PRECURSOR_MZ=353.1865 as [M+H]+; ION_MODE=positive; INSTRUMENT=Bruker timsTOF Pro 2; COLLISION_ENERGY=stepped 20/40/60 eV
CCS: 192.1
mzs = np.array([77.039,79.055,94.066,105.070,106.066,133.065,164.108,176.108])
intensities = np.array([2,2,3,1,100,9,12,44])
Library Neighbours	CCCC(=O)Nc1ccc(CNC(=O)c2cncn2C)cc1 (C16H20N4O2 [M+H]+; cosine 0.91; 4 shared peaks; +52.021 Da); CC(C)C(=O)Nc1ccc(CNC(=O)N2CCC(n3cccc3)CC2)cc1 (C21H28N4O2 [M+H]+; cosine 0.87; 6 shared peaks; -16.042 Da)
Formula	C21H24N2O3
Fragments	176.108 C11H14NO+, 164.108 C10H14NO+, 106.066 C7H8N+
Smiles	CC(C)C(=O)Nc1ccc(CNC(=O)C2OCCc3ccccc32)cc1
Name	N-{[4-(2-methylpropanamido)phenyl]methyl}-3,4-dihydro-1H-2-benzopyran-1-carboxamide
